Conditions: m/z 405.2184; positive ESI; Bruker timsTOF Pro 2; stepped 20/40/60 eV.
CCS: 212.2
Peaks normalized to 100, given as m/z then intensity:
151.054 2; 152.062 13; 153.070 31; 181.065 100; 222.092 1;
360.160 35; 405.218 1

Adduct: [M+H]+
Neutral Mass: 404.2100
Precursor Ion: C25H29N2O3+
Fragments: 360.160 C23H22NO3+; 181.065 C13H9O+; 153.070 C12H9+; 152.062 C12H8+
Neutral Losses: C2H7N (dimethylamine or ethylamine) to 360.160
Formula: C25H28N2O3
Rdbe: 13
Groups: amide, methoxy, tertiary amine, benzene ring
Smiles: COc1ccc(C(CNC(=O)c2ccc(-c3ccccc3)cc2)N(C)C)cc1OC
